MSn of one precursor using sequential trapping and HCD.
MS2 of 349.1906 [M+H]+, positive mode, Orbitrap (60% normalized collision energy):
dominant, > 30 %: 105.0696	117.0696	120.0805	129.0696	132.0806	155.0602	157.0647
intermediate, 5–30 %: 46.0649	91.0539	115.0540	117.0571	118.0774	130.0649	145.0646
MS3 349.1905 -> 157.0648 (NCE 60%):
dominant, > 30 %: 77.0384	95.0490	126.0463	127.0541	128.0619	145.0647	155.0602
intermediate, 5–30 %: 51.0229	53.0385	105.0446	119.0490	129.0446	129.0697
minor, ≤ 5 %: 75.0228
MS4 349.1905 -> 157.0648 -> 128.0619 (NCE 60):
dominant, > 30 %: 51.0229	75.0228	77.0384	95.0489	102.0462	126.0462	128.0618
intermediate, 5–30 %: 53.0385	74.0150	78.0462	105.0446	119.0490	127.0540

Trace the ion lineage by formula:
C22H25N2O2+ -(C11H16N2O)-> C11H9O+ -(CHO)-> C10H8+
Formula: C22H24N2O2
Smiles: CN(C)C(CNC(=O)COc1ccc2ccccc2c1)c1ccccc1
